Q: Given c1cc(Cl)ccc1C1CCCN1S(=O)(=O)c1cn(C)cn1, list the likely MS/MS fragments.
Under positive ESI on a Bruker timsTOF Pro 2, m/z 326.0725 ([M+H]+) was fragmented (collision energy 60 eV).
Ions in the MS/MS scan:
m/z (Th): 81.045, 115.054, 125.016, 127.055, 128.062, 129.070, 130.078
Rel. Int.: 11, 64, 64, 18, 54, 100, 61
CCS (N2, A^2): 166.5
